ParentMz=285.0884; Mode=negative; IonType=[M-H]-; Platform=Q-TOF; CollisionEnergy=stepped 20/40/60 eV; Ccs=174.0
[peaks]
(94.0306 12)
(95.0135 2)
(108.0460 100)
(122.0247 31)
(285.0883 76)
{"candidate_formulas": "C15H14N2O4 (+1.1 ppm), C10H17F3N2O2S (-2.1 ppm), C9H20Cl2N4O2 (-2.3 ppm), C14H19ClO4 (-5.3 ppm), C11H20ClFO5 (-9.3 ppm); 41 CHNOPSFCl formulas within 10 ppm", "formula": "C15H14N2O4", "smiles": "Cc1cc(=O)[nH]cc1C(=O)Nc1ccc2c(c1)OCCO2"}
